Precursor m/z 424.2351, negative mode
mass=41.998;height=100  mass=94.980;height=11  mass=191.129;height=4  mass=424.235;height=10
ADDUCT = [M-H]-
NEUTRAL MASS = 425.2427
FORMULA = C23H31N5O3
DIAGNOSTIC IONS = 41.998 = cyanate
SMILES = COc1ccccc1CC(C)CC(=O)N1CCN(c2nnc(C)c(C)c2C(N)=O)CC1
INSTRUMENT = Orbitrap ID-X
COLLISION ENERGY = NCE 20
